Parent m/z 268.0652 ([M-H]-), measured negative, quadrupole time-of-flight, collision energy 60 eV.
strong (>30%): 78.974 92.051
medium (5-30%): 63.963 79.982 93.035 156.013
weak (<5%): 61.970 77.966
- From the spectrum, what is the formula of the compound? C12H15NO4S
- SMILES: N(C1(CC(=O)O)CCC1)S(=O)(=O)c1ccccc1
